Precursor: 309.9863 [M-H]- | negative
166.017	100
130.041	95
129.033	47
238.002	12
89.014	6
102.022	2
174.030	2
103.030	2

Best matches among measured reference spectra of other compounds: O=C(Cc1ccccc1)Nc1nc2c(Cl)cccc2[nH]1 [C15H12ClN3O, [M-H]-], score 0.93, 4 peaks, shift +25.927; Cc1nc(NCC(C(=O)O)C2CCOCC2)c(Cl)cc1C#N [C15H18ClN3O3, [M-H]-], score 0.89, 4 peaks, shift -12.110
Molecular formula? C11H6ClN3O6
Exercise: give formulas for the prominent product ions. 238.002 C9H5ClN3O3-, 166.017 C7H5ClN3-, 130.041 C7H4N3-, 129.033 C7H3N3-
Chemical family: Amino acids, peptides, and analogues
Identify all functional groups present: carboxylic acid; amide; nitrile; benzene ring; aryl chloride
Exam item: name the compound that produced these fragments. Lodoxamide
SMILES: N#Cc1cc(NC(=O)C(=O)O)c(Cl)c(NC(=O)C(=O)O)c1
Instrument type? Orbitrap ID-X, MSn scans merged into one pseudo-MS2
Which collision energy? NCE 15/20/40/60 merged
